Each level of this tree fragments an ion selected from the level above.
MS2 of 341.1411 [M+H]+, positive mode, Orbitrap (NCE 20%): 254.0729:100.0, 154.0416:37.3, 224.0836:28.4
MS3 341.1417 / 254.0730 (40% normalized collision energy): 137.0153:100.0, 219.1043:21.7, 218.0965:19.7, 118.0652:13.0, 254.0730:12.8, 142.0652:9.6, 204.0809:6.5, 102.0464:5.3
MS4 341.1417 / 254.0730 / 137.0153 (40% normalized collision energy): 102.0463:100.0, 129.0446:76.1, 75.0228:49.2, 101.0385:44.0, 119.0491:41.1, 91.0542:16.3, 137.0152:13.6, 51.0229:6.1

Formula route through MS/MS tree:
C20H22ClN2O+, minus C4H9NO gives C16H13ClN+, minus C8H7N gives C8H6Cl+
Top-ranked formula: C20H21ClN2O. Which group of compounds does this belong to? Indoles. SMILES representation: CC(C)C(=O)NCC(c1ccccc1Cl)c1c[nH]c2ccccc12.
